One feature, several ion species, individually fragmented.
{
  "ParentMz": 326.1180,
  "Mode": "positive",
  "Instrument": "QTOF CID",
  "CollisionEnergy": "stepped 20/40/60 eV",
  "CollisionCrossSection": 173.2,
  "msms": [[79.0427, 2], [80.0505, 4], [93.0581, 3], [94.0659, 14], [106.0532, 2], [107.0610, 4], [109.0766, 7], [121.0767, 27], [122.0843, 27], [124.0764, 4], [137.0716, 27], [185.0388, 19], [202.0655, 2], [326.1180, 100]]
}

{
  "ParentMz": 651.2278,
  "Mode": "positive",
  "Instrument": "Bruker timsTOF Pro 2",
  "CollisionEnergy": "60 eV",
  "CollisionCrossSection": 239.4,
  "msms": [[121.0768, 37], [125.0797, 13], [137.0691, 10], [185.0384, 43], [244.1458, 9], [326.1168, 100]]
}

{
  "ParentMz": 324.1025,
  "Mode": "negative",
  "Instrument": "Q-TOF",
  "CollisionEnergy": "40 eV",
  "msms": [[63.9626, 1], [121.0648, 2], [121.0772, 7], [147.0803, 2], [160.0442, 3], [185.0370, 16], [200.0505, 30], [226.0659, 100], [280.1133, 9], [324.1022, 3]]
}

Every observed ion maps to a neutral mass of 325.1107 from 326.1180 as [M+H]+, 325.1103 from 651.2278 as [2M+H]+, 325.1098 from 324.1025 as [M-H]-.
1. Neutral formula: C14H19N3O4S
2. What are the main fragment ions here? from the [M+H]+ precursor, 185.0388 C7H9N2O2S+; 122.0843 C7H10N2+; 121.0767 C7H9N2+; 109.0766 C6H9N2+; 94.0659 C6H8N+
3. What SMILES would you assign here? CN(C)c1ccc(S(=O)(=O)N2C3CCC2C(C(=O)O)C3)cn1
